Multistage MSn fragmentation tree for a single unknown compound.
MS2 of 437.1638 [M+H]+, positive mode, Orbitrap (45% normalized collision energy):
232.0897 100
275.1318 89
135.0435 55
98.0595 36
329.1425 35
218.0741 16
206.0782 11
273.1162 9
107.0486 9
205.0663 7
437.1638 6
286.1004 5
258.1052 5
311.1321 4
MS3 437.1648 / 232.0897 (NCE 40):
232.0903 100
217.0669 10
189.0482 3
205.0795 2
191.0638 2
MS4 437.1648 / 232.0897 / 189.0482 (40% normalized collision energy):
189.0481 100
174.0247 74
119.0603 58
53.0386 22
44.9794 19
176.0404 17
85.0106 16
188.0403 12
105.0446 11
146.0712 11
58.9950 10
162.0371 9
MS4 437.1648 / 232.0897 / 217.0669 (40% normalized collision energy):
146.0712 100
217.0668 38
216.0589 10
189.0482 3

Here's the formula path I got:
C23H25N4O3S+, minus C11H11NO3 gives C12H14N3S+, minus C2H5N gives C10H9N2S+
C23H25N4O3S+, minus C11H11NO3 gives C12H14N3S+, minus CH3 gives C11H11N3S+
1. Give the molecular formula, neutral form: C23H24N4O3S
2. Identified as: 1-(2,3-DIHYDRO-1,4-BENZODIOXINE-2-CARBONYL)-4-[5-(4-ETHYL-1,3-THIAZOL-2-YL)PYRIDIN-2-YL]PIPERAZINE
3. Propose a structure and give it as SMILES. C1CN(c2ccc(-c3nc(CC)cs3)cn2)CCN1C(=O)C1COc2ccccc2O1
